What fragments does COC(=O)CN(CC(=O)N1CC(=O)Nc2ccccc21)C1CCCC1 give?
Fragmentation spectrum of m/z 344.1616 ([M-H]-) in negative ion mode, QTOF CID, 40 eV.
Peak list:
117.0461 64
133.0404 10
145.0393 10
146.0480 11
147.0566 100
Collision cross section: 180.4
